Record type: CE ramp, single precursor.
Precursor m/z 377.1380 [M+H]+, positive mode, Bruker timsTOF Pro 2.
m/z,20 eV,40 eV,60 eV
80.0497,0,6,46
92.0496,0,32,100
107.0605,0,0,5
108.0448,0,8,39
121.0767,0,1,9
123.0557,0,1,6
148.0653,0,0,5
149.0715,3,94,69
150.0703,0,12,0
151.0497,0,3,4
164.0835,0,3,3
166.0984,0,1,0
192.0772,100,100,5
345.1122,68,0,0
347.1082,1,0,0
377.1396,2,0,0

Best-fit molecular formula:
C18H21ClN4O3
Compound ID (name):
N-[2-(4-chlorophenyl)-2-methoxyethyl]-3-methyl-4-oxo-3H,4H,5H,6H,7H,8H-pyrido[3,4-d]pyrimidine-7-carboxamide
Suggested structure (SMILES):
O(C)C(CNC(=O)N1CCc2c(ncn(C)c2=O)C1)c1ccc(Cl)cc1
